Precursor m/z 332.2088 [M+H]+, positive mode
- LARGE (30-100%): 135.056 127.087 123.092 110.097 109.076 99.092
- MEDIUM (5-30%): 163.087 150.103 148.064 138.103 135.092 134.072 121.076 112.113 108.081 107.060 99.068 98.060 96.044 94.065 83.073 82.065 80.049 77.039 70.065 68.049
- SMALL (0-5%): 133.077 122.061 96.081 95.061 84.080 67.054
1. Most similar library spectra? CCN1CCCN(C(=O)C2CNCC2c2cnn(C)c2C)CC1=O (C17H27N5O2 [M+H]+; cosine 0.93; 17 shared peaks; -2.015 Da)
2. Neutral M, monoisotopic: 331.2008
3. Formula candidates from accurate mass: C17H25N5O2 (+2.1 ppm), C14H29N5O2S (-8.1 ppm), C14H26F5N3 (-9.6 ppm); 16 CHNOPSFCl formulas within 10 ppm
4. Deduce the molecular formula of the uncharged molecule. C17H25N5O2
5. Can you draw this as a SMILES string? CN1CCC(N2CCC(NC(=O)c3cc4n(n3)CCC4)CC2)C1=O
6. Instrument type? Bruker timsTOF Pro 2
7. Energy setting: 60 eV
8. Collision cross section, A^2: 182.8
